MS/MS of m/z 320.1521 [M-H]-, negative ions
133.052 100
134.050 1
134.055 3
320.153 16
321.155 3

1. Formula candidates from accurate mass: C18H19N5O (+1.3 ppm), C15H20FN5O2 (-2.3 ppm), C10H23N7O3S (+3.3 ppm); 27 CHNOPSFCl formulas within 10 ppm
2. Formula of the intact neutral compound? C18H19N5O
3. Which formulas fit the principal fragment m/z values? 133.052 C6H5N4-
4. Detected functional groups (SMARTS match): urea; benzene ring; pyridine
5. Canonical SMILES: C1(C(NC(=O)Nc2nnc3ccccn23)c2ccccc2)CC1C
6. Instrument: Bruker timsTOF Pro 2
7. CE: 20/40/60 eV combined
8. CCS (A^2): 185.9
